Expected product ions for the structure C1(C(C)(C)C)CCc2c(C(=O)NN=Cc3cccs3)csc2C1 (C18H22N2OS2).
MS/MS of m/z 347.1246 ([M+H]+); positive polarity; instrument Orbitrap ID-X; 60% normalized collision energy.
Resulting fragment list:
big peaks: 221.0995, 110.0055, 97.0102 | mid-size peaks: 220.1156, 153.0114, 137.0416, 57.0696 | small peaks: 195.1201, 165.0366, 137.0053, 111.0259, 68.9790
